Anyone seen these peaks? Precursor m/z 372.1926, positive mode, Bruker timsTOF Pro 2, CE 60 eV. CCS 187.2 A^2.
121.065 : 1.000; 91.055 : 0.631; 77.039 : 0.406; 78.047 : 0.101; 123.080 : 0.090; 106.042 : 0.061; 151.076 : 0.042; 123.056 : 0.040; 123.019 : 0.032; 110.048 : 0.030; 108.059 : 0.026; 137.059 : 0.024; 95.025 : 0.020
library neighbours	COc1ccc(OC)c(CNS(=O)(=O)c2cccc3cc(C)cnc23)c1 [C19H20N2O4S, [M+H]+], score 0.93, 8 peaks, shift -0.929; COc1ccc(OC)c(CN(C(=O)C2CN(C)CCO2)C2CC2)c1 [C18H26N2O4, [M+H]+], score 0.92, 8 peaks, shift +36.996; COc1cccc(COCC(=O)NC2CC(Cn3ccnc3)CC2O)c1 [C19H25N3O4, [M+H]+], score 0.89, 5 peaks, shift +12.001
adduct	[M+H]+
formula	C20H25N3O4
fragments	121.065 C8H9O+; 91.055 C7H7+; 77.039 C6H5+
groups	amide; methoxy; benzene ring
smiles	CCCn1nc(C(=O)N(Cc2cc(OC)ccc2OC)C2CC2)ccc1=O
